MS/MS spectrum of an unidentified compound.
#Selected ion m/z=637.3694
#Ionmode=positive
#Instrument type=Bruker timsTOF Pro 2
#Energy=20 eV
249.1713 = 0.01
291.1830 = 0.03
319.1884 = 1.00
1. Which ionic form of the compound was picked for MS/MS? [2M+H]+
2. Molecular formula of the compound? C15H22N6O2
3. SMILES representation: Cc1nc(Cn2cc(C(=O)NCC3(C)CCCCC3)nn2)no1
